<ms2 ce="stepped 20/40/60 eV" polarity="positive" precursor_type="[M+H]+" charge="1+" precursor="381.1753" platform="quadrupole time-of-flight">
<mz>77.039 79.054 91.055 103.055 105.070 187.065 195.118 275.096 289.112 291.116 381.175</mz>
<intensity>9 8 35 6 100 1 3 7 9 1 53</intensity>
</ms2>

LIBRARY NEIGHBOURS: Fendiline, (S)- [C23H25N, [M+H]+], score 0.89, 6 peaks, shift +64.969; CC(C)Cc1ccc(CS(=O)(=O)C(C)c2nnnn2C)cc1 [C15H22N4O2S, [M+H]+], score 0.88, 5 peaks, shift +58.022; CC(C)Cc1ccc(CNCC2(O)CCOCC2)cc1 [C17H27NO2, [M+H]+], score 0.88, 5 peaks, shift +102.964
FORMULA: C21H24N4OS
FRAGMENTS: 289.112 C14H17N4OS+, 105.070 C8H9+, 91.055 C7H7+
DIAGNOSTIC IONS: 91.055 = benzyl/tropylium; 77.039 = phenyl
SMILES: Cc1cccc(CSc2nnc(N3CCOCC3)n2Cc2ccccc2)c1
